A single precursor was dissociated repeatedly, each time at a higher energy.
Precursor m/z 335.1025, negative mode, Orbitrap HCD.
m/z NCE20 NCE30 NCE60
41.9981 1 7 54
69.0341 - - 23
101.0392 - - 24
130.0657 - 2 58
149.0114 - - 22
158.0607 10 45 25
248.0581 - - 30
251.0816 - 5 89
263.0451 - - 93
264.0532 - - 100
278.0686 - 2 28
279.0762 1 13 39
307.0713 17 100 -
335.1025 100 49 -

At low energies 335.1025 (C19H15N2O4-) dominates the spectrum; 264.0532 (C15H8N2O3-) does so at high energies.
Adduct	[M-H]-
Fragments	307.0713 C17H11N2O4-, 279.0762 C16H11N2O3-, 278.0686 C16H10N2O3-, 264.0532 C15H8N2O3-, 263.0451 C15H7N2O3-, 251.0816 C15H11N2O2-, 248.0581 C15H8N2O2-, 158.0607 C10H8NO-
Formula	C19H16N2O4
Smiles	Cn1cc(C(=O)Nc2ccc3c(c2)OCCO3)c2ccccc2c1=O
Name	CeMMEC1
